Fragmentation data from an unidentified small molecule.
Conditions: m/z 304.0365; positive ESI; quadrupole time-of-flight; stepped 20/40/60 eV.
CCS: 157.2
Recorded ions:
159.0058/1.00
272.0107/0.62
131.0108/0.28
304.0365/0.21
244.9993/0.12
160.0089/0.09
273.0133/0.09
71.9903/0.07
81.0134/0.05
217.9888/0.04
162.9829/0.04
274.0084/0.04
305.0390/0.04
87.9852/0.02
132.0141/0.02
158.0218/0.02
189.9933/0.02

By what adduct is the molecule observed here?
[M+H]+
Anyone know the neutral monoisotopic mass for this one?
303.0289
Which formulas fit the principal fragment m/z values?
272.0107 C10H5F3N3OS+; 159.0058 C7H2F3O+; 131.0108 C6H2F3+
Formula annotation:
C11H8F3N3O2S
Proposed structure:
COCc1nsc(NC(=O)c2cc(F)c(F)cc2F)n1
